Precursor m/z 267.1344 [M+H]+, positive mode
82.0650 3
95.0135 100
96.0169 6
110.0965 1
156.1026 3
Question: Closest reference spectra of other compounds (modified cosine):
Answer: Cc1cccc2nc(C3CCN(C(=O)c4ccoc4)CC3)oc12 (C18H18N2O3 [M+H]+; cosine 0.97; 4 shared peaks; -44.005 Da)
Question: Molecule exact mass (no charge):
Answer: 266.1267
Question: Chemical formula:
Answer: C13H18N2O4
Question: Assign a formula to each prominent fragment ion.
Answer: 156.1026 C8H14NO2+; 95.0135 C5H3O2+
Question: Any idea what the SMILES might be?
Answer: CCN(CC(=O)O)C1CC(NC(=O)c2ccoc2)C1
Question: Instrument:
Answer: Bruker timsTOF Pro 2
Question: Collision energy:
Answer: 40 eV
Question: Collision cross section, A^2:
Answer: 158.6
